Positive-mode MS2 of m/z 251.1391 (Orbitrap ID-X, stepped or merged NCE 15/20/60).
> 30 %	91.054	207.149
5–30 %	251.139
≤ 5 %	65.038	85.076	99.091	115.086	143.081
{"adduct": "[M+H]+", "precursor_ion": "C13H19N2O3+", "diagnostic_ions": "91.054 = benzyl/tropylium", "formula": "C13H18N2O3", "rdbe": "6", "smiles": "O=C(OCc1ccccc1)N1CCNCC1CO"}
